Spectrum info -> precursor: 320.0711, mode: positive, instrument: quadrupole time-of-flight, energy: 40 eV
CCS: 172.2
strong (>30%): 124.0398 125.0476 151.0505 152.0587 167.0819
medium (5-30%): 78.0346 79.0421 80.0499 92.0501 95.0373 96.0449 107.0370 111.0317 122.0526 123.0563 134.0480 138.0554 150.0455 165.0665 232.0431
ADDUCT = [M+H]+
FORMULA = C14H13N3O4S
NAME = 3-[(3,4-dimethoxypyridin-2-yl)methyl]-5-(thiophen-2-yl)-2,3-dihydro-1,3,4-oxadiazol-2-one
SMILES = COc1ccnc(Cn2nc(-c3cccs3)oc2=O)c1OC
